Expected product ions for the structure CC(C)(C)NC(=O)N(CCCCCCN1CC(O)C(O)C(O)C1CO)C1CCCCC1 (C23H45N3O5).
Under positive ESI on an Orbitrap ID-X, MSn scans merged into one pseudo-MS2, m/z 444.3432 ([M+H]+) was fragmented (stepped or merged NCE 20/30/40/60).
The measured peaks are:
100.1121; 100 | 345.2748; 74 | 55.0543; 61 | 182.1906; 60 | 83.0856; 48 | 444.3435; 25 | 98.0965; 23 | 227.1396; 12 | 371.2542; 9 | 155.1181; 7 | 112.1122; 7 | 180.1749; 6
